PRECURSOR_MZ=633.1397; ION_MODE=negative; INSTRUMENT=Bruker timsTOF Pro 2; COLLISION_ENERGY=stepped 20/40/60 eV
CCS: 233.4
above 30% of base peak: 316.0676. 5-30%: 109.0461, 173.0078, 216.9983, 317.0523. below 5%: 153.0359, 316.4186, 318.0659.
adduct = [2M-H]-
neutral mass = 317.0733
formula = C13H16FNO5S
precursor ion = C26H31F2N2O10S2-
smiles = CCC1(O)CN(S(=O)(=O)c2cc(C(=O)O)cc(F)c2C)C1
